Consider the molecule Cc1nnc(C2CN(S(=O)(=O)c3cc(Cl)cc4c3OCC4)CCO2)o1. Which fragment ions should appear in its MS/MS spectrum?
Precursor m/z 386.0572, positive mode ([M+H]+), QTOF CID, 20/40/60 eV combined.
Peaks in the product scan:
386.0580; 1.000 <C15H17ClN3O5S+>
302.0252; 0.025 <C12H13ClNO4S+>
288.0101; 0.032 <C11H11ClNO4S+>
232.0394; 0.041
216.9729; 0.134 <C8H6ClO3S+>
200.9777; 0.073 <C8H6ClO2S+>
169.0058; 0.048
153.0110; 0.289
152.0826; 0.031 <C7H10N3O+>
152.0031; 0.025
138.0668; 0.032 <C6H8N3O+>
125.0156; 0.266 <C7H6Cl+>
118.0416; 0.036
111.0558; 0.025 <C5H7N2O+>
89.0391; 0.039 <C7H5+>
85.0402; 0.035 <C3H5N2O+>
